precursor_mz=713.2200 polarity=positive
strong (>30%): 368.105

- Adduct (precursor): [2M+Na]+
- Neutral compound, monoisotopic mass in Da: 345.1147
- Molecular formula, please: C17H19N3O3S
- Precursor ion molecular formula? C34H38N6NaO6S2+
- Instrument: Bruker timsTOF Pro 2
- CE: 20 eV
- Collision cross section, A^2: 252.4
